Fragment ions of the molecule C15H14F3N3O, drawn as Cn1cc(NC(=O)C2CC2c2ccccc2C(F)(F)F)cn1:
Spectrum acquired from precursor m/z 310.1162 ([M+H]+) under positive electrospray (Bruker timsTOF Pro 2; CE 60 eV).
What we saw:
- S [over 30%]: 115.055 [C9H7+],116.062,144.057,145.045 [C10H6F+],164.044,165.051 [C10H7F2+],193.046 [C11H7F2O+],195.042 [C11H6F3+]
